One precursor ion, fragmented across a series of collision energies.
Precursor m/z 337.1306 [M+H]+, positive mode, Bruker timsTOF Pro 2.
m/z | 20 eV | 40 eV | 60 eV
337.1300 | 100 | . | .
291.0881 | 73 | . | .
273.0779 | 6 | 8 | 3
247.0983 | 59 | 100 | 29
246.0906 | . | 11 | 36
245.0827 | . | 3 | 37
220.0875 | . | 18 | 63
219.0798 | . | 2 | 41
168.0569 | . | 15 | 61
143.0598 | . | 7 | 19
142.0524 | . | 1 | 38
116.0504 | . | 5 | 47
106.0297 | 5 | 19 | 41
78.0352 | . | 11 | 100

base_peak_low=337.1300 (C18H17N4O3+); base_peak_high=78.0352 (C5H4N+)
Which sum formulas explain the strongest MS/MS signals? 291.0881 C16H11N4O2+; 247.0983 C15H11N4+; 245.0827 C15H9N4+; 168.0569 C10H6N3+; 143.0598 C9H7N2+; 142.0524 C9H6N2+; 106.0297 C6H4NO+; 78.0352 C5H4N+
What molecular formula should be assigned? C18H16N4O3
Structure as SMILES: CCOC(=O)c1ccn(-c2ccccc2NC(=O)c2ccncc2)n1
Identify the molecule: ethyl 1-[2-(pyridine-4-amido)phenyl]-1H-pyrazole-3-carboxylate
